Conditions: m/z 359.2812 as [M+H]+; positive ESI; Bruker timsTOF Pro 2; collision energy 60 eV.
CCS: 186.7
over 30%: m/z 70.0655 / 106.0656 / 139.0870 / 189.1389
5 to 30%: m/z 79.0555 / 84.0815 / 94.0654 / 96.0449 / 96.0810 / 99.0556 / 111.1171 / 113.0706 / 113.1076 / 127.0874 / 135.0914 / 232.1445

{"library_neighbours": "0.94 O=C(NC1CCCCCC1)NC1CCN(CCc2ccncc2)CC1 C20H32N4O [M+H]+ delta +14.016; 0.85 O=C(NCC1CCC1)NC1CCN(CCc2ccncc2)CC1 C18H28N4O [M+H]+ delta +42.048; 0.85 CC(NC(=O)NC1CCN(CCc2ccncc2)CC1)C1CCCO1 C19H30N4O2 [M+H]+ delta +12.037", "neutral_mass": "358.2733", "formula": "C21H34N4O", "smiles": "CC1CCCC(C)C1NC(=O)NC1CCN(CCc2ccncc2)CC1"}
